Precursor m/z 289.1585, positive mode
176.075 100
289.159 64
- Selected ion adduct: [M+H]+
- Which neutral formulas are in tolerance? C11H18F2N6O (+0.7 ppm), C13H24N2O3S (+1.6 ppm), C18H21FO2 (-4.6 ppm); 18 CHNOPSFCl formulas within 10 ppm
- Give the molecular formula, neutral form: C13H24N2O3S
- List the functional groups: amide; sulfone; tertiary amine
- Give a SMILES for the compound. CC1CCS(=O)(=O)CCN1CC(=O)NCC1CCC1
- Which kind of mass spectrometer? Bruker timsTOF Pro 2
- CE: 20 eV
- Collision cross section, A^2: 170.8
